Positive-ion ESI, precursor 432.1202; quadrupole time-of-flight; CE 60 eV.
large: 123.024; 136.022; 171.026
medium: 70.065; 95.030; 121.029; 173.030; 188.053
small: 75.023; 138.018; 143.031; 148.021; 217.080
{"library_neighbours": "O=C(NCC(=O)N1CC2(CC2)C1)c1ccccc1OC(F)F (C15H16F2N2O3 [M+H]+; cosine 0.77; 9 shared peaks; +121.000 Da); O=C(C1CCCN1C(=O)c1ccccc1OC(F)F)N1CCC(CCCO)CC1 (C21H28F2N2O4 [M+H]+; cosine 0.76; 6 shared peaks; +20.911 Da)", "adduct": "[M+H]+", "neutral_mass": "431.1115", "formula": "C21H19F2N3O3S", "smiles": "O=C(NCC(=O)N1CCCC1c1nc2ccccc2s1)c1ccccc1OC(F)F"}
